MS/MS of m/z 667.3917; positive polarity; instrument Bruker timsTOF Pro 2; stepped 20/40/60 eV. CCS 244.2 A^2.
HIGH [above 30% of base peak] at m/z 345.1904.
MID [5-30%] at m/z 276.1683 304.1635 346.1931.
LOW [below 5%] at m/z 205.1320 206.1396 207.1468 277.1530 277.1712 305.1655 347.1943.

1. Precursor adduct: [2M+Na]+
2. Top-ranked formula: C16H26N4O3
3. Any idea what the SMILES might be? Cc1noc(C)c1NC(=O)N1CCCC(CNC(=O)C(C)C)C1
